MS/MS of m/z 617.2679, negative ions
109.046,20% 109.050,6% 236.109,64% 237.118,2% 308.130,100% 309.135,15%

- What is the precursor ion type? [2M-H]-
- Computed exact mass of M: 309.1376
- Anyone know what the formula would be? C16H20FNO4
- 2D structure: Cc1ccc(F)c(C(=O)N(CCC(=O)O)C2CCOCC2)c1
- Instrument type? Bruker timsTOF Pro 2
- Which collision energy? stepped 20/40/60 eV
- CCS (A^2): 241.5
